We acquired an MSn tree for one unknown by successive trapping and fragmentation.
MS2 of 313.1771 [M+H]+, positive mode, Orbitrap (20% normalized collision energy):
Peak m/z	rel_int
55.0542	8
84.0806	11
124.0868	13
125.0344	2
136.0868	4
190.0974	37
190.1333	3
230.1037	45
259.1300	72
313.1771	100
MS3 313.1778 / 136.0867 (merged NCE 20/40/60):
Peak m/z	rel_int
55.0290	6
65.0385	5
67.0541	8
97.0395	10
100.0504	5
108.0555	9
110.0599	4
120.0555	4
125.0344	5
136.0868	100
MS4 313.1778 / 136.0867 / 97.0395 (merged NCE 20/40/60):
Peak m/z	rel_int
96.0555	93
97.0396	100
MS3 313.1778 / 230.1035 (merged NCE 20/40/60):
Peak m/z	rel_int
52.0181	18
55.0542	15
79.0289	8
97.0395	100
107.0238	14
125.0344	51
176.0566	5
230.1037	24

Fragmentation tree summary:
C16H21N6O+, minus C9H11N3O gives C7H10N3+
Formula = C16H20N6O
Smiles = O=C(c1cnccn1)N1CCCCC1c1nncn1CC1CC1
Name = 2-{2-[4-(CYCLOPROPYLMETHYL)-4H-1,2,4-TRIAZOL-3-YL]PIPERIDINE-1-CARBONYL}PYRAZINE
